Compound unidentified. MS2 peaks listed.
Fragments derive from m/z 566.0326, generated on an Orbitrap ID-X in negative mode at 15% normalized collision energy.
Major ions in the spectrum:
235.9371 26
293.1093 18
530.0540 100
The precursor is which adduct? [M+Cl]-. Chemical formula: C21H21F3IN3O2. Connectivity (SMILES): O=C(c1ccc(F)c(F)c1Nc1ccc(I)cc1F)N1CC(O)(C2CCCCN2)C1. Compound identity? Cobimetinib.
